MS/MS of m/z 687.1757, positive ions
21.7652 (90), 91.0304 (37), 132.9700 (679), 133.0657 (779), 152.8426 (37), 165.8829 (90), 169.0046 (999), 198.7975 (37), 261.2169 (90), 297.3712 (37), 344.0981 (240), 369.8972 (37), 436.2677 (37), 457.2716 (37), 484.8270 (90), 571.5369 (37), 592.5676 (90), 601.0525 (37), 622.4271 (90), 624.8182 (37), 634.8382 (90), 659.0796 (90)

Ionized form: [2M+H]+
What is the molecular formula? C16H14ClN5O2
Structure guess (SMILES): COc1ccc(Cl)cc1C(=O)Nc1ccc(-n2cnnn2)c(C)c1
Instrument: Bruker timsTOF Pro 2
Collision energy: 60 eV
CCS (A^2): 258.6
